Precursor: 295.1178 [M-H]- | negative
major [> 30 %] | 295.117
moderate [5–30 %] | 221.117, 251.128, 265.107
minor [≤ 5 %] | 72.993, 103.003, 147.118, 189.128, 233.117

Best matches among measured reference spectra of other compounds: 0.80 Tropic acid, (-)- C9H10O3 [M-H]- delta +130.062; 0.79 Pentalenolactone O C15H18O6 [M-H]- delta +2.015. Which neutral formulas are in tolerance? C13H22F2O3S (-2.3 ppm), C9H13FN10O (-2.4 ppm), C15H20O6 (-3.1 ppm); 13 CHNOPSFCl formulas within 5 ppm. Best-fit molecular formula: C15H20O6. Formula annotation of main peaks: 265.107 C14H17O5-; 251.128 C14H19O4-; 221.117 C13H17O3-; 103.003 C3H3O4-. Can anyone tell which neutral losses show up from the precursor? CH2O (formaldehyde) to 265.107; CO2 (carbon dioxide) to 251.128. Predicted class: Lipids and lipid-like molecules > Prenol lipids > Terpene lactones. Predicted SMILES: CC1(C)CC2C=C(C(=O)O)C3COC(=O)C(O)(CO)C23C1. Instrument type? Orbitrap ID-X. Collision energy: NCE 20.
